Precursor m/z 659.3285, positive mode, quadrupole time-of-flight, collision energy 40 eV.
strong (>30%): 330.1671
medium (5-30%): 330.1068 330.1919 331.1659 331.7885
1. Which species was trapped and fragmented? [2M+H]+
2. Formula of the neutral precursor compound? C15H19N7O2
